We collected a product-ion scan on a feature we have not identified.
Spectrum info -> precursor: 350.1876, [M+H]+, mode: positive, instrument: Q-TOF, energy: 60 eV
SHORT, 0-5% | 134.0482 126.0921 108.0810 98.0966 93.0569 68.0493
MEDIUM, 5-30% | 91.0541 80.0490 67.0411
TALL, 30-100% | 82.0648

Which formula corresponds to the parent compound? C21H23N3O2. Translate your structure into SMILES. c1ccc(COc2ccc(-c3noc(CCC4CCNC4)n3)cc2)cc1.
